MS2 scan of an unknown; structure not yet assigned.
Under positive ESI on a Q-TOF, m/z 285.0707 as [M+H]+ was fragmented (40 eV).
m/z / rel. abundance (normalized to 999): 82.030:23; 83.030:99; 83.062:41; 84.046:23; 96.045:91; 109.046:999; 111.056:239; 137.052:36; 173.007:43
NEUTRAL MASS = 284.0631
PRECURSOR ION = C12H14FN2O3S+
FRAGMENTS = 173.007 C7H6FO2S+, 109.046 C7H6F+, 83.062 C4H7N2+
DIAGNOSTIC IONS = 109.046 = fluorobenzyl
FORMULA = C12H13FN2O3S
RDBE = 7
GROUPS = sulfonamide; benzene ring; aryl fluoride
SMILES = Cc1cc(F)cc(S(=O)(=O)NCc2cc(C)no2)c1
